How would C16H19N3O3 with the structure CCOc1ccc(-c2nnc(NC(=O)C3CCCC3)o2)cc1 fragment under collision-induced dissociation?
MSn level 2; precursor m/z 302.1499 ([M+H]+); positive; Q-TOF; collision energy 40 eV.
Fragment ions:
(163.087, 1.00) C9H11N2O+
(135.056, 0.60) C7H7N2O+
(147.069, 0.36)
(69.070, 0.20) C5H9+
(119.037, 0.16)
(189.067, 0.14) C10H9N2O2+
(206.093, 0.10) C10H12N3O2+
(93.034, 0.05) C6H5O+
(121.065, 0.03) C8H9O+
(77.039, 0.02) C6H5+
CCS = 178.6
